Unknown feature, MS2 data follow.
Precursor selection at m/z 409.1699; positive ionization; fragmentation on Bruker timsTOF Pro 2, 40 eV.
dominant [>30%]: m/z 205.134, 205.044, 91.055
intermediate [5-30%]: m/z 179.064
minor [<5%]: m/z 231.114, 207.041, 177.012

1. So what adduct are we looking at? [M+H]+
2. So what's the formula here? C22H24N4O2S
3. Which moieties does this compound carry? lactam; urea; benzene ring; thiazole
4. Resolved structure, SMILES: CCc1ccc2nc(NC(=O)NCC3CC(=O)N(Cc4ccccc4)C3)sc2c1
